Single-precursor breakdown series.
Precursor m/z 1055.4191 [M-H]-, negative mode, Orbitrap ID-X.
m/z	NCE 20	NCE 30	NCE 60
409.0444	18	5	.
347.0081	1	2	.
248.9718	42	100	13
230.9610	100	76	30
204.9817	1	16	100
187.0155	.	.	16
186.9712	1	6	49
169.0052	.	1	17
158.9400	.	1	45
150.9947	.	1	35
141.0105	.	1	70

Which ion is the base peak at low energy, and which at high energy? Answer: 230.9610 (C9H5Cl2O3-) and 204.9817 (C8H7Cl2O2-), respectively.
{"formula": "C52H74Cl2O18", "np_class": "Polyketides / Macrolides", "smiles": "CCc1c(Cl)c(O)c(Cl)c(O)c1C(=O)OC1C(C)OC(OCC2=CC=CCC(O)C(C)=CC(CC)C(OC3OC(C)(C)C(OC(=O)C(C)C)C(O)C3O)C(C)=CC(C)=CCC(C(C)O)OC2=O)C(OC)C1O", "name": "Fidaxomicin", "main_family": "Micromonosporaceae"}
